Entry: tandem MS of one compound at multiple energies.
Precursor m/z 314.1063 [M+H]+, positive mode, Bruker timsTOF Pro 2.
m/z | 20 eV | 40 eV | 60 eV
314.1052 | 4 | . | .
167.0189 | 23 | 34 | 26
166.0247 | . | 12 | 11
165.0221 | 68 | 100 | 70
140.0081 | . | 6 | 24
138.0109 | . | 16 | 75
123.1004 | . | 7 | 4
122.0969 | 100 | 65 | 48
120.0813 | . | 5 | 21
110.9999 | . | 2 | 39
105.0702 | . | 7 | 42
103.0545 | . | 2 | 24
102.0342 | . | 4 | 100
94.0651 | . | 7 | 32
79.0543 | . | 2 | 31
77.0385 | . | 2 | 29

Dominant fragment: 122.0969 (C8H12N+) at low energy, 102.0342 (C7H4N+) at high energy.
FORMULA: C17H16ClN3O
SMILES: CCc1ccccc1NC(=O)CNc1cccc(Cl)c1C#N
NAME: 2-[(3-chloro-2-cyanophenyl)amino]-N-(2-ethylphenyl)acetamide
